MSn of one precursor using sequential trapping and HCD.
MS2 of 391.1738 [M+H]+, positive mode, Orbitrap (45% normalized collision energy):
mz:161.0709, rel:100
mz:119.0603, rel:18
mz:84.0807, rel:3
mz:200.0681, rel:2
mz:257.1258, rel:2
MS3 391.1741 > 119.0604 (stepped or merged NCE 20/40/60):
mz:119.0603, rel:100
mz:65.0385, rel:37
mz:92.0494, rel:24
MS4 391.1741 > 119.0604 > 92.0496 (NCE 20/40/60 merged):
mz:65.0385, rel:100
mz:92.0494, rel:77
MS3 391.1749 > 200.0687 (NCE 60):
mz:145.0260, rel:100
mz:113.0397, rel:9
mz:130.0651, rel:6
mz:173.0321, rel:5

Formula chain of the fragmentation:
C20H22F3N4O+ -(C13H15F3N2O)-> C7H7N2+ -(CHN)-> C6H6N+
C20H22F3N4O+ -(C10H13N3O)-> C10H9F3N+
Question: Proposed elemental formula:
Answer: C20H21F3N4O
Question: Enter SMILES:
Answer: O=c1[nH]c2ccccc2n1CCN1CCN(c2cccc(C(F)(F)F)c2)CC1
Question: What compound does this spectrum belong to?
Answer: Flibanserin
